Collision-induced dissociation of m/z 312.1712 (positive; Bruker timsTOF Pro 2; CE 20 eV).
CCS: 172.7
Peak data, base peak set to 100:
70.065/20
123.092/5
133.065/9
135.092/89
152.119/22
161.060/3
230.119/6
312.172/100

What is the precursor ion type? [M+H]+. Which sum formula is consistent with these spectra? C18H21N3O2. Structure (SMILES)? Cn1cc(C2CCCN2C(=O)C2COc3ccccc3C2)cn1.
